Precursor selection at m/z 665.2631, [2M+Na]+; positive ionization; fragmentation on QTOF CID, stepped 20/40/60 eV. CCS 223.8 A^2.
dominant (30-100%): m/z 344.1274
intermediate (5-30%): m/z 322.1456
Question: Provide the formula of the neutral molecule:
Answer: C20H19NO3
